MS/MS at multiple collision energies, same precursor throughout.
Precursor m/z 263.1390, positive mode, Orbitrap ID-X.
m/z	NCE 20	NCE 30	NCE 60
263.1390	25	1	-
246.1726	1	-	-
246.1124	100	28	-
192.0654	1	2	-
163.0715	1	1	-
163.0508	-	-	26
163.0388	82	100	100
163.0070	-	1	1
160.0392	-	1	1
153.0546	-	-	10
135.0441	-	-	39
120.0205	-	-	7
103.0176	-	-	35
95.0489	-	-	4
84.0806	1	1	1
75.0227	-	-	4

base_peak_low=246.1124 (C14H16NO3+); base_peak_high=163.0388 (C9H7O3+)
Determine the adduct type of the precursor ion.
[M+H]+
Formula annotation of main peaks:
246.1124 C14H16NO3+, 163.0388 C9H7O3+, 135.0441 C8H7O2+, 103.0176 C7H3O+
Provide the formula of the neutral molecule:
C14H18N2O3
What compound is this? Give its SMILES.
C1CN(C(=O)c2ccc(C(=O)OC)cc2)CCC1N
